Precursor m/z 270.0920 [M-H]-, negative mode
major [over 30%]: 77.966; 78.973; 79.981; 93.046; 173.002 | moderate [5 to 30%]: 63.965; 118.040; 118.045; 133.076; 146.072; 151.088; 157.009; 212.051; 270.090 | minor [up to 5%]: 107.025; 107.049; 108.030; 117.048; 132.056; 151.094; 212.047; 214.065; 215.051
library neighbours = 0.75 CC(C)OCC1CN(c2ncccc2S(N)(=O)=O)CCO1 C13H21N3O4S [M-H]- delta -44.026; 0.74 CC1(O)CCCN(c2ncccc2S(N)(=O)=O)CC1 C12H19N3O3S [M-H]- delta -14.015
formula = C11H17N3O3S
fragments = 212.051 C8H10N3O2S-, 151.088 C8H11N2O-, 133.076 C8H9N2-, 93.046 C5H5N2-, 79.981 H2NO2S-, 78.973 HNO2S-, 77.966 NO2S-
groups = sulfonamide, pyridine
name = 2-(2-methyl-1,4-oxazepan-4-yl)pyridine-3-sulfonamide
smiles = C1C(C)OCCCN1c1ncccc1S(N)(=O)=O
instrument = Bruker timsTOF Pro 2
collision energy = 40 eV
ccs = 157.6
